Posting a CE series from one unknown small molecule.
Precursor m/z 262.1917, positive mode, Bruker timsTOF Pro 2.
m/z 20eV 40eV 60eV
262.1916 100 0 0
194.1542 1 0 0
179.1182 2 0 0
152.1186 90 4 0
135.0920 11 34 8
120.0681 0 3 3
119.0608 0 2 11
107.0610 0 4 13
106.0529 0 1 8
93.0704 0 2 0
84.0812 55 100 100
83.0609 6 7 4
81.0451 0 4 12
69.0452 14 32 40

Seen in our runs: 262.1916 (C15H24N3O+) tops the low-energy scan, 84.0812 (C5H10N+) tops the high-energy scan.
Note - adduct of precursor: [M+H]+
Assign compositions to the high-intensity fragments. 152.1186 C8H14N3+; 135.0920 C8H11N2+; 119.0608 C7H7N2+; 107.0610 C6H7N2+; 84.0812 C5H10N+; 81.0451 C4H5N2+; 69.0452 C3H5N2+
Best-fit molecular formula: C15H23N3O
Suggested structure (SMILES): O=C(CCC1CCC1)N1CCCCC1c1ncc[nH]1
